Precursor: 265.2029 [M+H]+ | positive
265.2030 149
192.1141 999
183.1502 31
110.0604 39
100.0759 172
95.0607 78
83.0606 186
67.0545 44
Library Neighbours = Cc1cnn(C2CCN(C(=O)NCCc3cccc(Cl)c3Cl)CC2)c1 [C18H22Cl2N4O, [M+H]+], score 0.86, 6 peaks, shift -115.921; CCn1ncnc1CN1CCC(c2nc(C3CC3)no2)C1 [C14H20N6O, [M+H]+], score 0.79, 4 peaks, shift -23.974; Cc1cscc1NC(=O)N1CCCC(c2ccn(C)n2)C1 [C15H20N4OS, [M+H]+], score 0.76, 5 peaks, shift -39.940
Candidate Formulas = C11H25FN4O2 (-2.0 ppm), C14H24N4O (+2.3 ppm), C12H29N2O2P (-3.9 ppm), C13H29ClN2O (-4.6 ppm), C7H21FN10 (+8.2 ppm); 6 CHNOPSFCl formulas within 10 ppm
Formula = C14H24N4O
Precursor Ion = C14H25N4O+
Rdbe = 5
Smiles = Cc1cnn(C2CCN(C(=O)N(C)C(C)C)CC2)c1
Instrument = Bruker timsTOF Pro 2
Collision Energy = stepped 20/40/60 eV
Ccs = 161.3
